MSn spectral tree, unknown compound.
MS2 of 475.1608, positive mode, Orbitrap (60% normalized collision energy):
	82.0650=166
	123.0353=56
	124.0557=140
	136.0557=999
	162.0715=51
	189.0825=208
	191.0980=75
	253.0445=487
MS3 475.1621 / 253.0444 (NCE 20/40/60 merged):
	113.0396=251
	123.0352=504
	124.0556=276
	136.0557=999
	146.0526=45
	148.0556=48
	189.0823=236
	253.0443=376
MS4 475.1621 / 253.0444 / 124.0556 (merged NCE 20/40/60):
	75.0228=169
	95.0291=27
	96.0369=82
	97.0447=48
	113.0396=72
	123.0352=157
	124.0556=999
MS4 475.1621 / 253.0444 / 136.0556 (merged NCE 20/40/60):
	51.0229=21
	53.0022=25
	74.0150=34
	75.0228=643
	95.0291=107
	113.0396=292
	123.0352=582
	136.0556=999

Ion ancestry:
C23H25F2N4O3S+, minus C12H15FN2O gives C11H10FN2O2S+, minus C4H3NO2S gives C7H7FN+
C23H25F2N4O3S+, minus C12H15FN2O gives C11H10FN2O2S+, minus C3H3NO2S gives C8H7FN+
Adduct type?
[M+H]+
Elemental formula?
C23H24F2N4O3S
Predicted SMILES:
Cc1nn(-c2ccc(F)cc2)c(C)c1S(=O)(=O)N1CCC(C(=O)Nc2ccccc2F)CC1
Name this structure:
N-(2-fluorophenyl)-1-{[1-(4-fluorophenyl)-3,5-dimethyl-1H-pyrazol-4-yl]sulfonyl}piperidine-4-carboxamide
